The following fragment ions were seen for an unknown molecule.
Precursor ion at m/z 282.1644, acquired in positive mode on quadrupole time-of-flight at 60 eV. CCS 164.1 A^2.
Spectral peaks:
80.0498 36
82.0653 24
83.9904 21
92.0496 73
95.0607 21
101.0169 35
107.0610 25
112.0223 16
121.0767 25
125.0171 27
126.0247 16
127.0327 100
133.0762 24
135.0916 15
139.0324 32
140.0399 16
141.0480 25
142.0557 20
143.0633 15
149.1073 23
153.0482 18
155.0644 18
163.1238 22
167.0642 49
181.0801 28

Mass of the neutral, [M+H]+ basis: 282.1644 - 1.0073 = 281.1571 Da
Formula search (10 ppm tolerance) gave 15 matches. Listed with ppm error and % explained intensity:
C14H23N3OS +3.3 ppm, 100%
C13H25ClFNO2 +4.8 ppm, 45%
C12H25FNO3P +5.4 ppm, 59%
C11H21F2N3O3 +7.2 ppm, 24%
C7H20FN9S +8.8 ppm, 72%
Best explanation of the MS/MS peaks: C14H23N3OS (+3.3 ppm, RDBE 5).
Identify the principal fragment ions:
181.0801 C9H13N2S+, loss of C5H11NO
167.0642 C8H11N2S+, loss of C6H13NO
141.0480 C6H9N2S+, loss of C8H15NO
139.0324 C6H7N2S+, loss of C8H17NO
133.0762 C8H9N2+, loss of C6H15NOS
121.0767 C7H9N2+, loss of C7H15NOS
107.0610 C6H7N2+, loss of C8H17NOS
92.0496 C6H6N+, loss of C8H18N2OS
80.0498 C5H6N+, loss of C9H18N2OS
What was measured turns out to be CC(C)c1cnc(SC(C(N)=O)C(C)C)n1C1CC1, i.e. C14H23N3OS.
